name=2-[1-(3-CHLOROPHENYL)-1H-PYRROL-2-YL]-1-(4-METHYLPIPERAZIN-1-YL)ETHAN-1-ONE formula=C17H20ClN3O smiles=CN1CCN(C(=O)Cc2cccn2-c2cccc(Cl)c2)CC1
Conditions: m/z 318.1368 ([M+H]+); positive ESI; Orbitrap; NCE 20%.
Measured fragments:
• 101.1072,40 "C5H13N2+"
• 190.0418,12 "C11H9ClN+"
• 218.0368,100 "C12H9ClNO+"
• 318.1368,26 "C17H21ClN3O+"
